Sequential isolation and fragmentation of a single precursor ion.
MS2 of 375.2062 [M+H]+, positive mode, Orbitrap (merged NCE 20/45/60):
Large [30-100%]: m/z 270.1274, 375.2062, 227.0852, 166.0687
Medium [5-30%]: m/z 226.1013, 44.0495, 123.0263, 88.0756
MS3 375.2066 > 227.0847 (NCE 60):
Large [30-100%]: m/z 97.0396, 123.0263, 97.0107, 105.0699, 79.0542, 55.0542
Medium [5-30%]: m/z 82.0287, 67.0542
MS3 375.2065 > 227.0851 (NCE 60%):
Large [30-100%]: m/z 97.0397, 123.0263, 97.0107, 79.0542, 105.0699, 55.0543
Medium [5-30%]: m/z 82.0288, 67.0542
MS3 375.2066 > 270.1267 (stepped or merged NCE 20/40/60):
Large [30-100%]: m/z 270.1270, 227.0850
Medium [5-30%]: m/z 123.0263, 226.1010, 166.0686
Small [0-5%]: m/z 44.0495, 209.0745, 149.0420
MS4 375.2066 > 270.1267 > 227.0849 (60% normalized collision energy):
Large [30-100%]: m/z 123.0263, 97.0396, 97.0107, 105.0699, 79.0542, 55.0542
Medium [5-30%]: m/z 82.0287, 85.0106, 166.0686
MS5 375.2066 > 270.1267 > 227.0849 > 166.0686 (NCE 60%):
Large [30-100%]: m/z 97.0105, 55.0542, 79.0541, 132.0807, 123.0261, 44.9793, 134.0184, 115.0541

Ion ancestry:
C16H31N4O4S+ -(C6H16N2O2)-> C10H15N2O2S+
C16H31N4O4S+ -(C6H16N2O2)-> C10H15N2O2S+
C16H31N4O4S+ -(C4H11NO2)-> C12H20N3O2S+ -(C2H5N)-> C10H15N2O2S+ -(CH3NO2)-> C9H12NS+
What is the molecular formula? C16H30N4O4S. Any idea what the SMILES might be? C(COCCOCCN)NC(=O)CCCCC1SCC2NC(=O)NC21.
